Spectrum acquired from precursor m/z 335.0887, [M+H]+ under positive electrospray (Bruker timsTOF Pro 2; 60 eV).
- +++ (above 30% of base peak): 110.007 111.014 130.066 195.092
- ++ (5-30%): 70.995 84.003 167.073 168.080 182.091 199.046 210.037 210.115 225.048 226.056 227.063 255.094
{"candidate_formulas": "C24H14S (-0.6 ppm), C16H18N2O2S2 (+1.4 ppm), C10H24Cl2N4S2 (-1.6 ppm), C10H16Cl2N8O (-3.0 ppm), C17H19O3PS (+6.5 ppm); 96 CHNOPSFCl formulas within 10 ppm", "formula": "C16H18N2O2S2", "smiles": "C#Cc1cccc(N(CC)Cc2csc(CS(C)(=O)=O)n2)c1"}
